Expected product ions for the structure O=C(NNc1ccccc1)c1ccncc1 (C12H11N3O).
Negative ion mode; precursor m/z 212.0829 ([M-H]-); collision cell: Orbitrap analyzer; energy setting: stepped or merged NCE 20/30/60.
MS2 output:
strong (>30%): 212.082 133.040 41.998
medium (5-30%): 105.034
weak (<5%): 92.050 121.029 123.045
